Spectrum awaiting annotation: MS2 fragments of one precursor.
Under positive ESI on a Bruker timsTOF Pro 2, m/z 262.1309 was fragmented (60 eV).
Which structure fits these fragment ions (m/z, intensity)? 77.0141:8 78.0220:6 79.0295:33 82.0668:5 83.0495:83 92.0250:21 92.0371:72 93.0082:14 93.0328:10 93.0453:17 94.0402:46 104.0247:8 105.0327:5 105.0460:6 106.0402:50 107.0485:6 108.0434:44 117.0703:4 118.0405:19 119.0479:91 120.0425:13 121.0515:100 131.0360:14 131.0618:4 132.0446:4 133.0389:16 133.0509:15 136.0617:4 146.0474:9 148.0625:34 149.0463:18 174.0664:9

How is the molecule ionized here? [M+H]+. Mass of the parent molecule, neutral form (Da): 261.1226. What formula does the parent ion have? C12H16N5O2+. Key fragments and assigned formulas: 148.0625 C6H6N5+, 118.0405 C6H4N3+, 106.0402 C5H4N3+, 94.0402 C4H4N3+, 93.0453 C5H5N2+, 92.0371 C5H4N2+, 92.0250 C4H2N3+, 79.0295 C4H3N2+. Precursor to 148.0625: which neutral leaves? C6H10O2. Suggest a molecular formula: C12H15N5O2. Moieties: methoxy, aniline nitrogen, pyrimidine. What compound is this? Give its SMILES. COCc1ncc(-c2noc(C3CC3C)n2)c(N)n1.
